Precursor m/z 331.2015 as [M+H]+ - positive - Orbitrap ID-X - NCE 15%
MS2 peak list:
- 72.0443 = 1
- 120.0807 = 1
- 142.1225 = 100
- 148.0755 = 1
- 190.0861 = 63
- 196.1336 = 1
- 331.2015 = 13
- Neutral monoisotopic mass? 330.1943
- Proposed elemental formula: C19H26N2O3
- Note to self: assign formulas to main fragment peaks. 190.0861 C11H12NO2+; 142.1225 C8H16NO+
- Structure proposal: O=C(Cc1ccccc1)NCCC(=O)N1CCOC2CCCCC21
